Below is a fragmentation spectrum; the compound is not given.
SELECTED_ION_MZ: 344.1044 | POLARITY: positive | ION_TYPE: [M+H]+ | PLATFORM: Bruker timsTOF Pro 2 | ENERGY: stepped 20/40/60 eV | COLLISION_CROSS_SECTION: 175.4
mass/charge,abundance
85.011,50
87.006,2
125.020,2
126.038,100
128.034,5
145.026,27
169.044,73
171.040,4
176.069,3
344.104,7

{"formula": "C15H16F3N3OS", "smiles": "Cc1nc(CNC(=O)N(C)Cc2cc(F)c(F)c(F)c2)c(C)s1"}
